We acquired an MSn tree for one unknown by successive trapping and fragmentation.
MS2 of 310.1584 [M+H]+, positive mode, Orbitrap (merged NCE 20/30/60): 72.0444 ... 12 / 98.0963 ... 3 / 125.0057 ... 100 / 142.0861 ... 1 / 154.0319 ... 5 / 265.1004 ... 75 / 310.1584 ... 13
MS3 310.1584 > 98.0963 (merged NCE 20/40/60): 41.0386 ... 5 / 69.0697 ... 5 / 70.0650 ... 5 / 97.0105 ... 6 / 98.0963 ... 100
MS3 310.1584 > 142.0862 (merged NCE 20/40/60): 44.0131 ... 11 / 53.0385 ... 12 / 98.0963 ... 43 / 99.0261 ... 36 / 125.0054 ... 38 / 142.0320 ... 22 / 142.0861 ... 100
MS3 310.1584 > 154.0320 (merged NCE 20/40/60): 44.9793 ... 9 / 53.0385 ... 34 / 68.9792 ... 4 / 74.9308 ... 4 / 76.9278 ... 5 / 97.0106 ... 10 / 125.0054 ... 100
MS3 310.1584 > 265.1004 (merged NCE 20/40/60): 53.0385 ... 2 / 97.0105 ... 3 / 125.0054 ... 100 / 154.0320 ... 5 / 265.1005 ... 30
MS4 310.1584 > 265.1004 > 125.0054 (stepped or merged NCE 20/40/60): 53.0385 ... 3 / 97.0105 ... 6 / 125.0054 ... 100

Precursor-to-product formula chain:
C15H24N3O2S+ -(C9H12N2O2S)-> C6H12N+
C15H24N3O2S+ -(C8H16N2O)-> C7H8NOS+
C15H24N3O2S+ -(C2H7N)-> C13H17N2O2S+ -(C7H12N2O)-> C6H5OS+
1. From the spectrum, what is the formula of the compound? C15H23N3O2S
2. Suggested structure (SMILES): Cc1csc(C(=O)NCC2CCN(C(=O)N(C)C)CC2)c1
